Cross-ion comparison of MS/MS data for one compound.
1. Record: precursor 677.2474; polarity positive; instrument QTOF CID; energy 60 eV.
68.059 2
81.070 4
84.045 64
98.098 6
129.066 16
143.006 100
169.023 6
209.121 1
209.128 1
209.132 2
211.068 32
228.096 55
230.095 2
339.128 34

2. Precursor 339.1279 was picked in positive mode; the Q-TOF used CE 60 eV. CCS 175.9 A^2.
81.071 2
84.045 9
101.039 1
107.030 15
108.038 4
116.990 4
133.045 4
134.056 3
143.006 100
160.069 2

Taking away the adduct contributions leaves 338.1201 from 677.2474 as [2M+H]+, 338.1206 from 339.1279 as [M+H]+.
Elemental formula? C17H20ClFN2O2. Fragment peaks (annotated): from the [M+H]+ precursor, 143.006 C7H5ClF+, 133.045 C9H6F+, 108.038 C7H5F+, 107.030 C7H4F+, 84.045 C4H6NO+. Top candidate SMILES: O=C1CCC(C(=O)NCC2(c3ccc(F)cc3Cl)CCCC2)N1.
